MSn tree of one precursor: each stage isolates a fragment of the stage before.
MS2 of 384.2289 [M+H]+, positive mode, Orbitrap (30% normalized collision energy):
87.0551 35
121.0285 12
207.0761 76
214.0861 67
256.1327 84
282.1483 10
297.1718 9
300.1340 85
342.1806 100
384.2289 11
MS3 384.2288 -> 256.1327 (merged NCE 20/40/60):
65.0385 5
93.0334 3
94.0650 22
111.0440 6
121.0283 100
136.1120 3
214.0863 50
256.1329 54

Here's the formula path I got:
C22H30N3O3+ -(C6H12N2O)-> C16H18NO2+
Q: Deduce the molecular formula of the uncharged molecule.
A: C22H29N3O3
Q: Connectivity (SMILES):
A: CC(Oc1ccc(C(=O)Nc2c(C(C)C)cccc2C(C)C)cc1)C(=O)NN
